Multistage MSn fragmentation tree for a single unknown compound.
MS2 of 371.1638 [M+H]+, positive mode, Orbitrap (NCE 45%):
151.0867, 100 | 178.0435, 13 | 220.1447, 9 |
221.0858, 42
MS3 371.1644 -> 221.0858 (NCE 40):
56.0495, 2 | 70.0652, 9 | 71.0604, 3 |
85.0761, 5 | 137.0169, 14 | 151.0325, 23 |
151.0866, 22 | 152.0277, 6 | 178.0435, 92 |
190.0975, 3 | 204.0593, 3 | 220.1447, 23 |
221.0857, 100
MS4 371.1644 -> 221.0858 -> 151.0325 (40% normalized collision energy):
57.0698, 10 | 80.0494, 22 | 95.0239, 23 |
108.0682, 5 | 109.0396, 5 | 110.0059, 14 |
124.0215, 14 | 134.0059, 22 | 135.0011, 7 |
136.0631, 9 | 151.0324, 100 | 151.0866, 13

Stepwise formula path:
C18H23N6OS+ -(C8H10N2O)-> C10H13N4S+
{"formula": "C18H22N6OS", "smiles": "CC(C)(C)c1[nH]ncc1C(=O)N1CCN(c2ncnc3sccc23)CC1"}
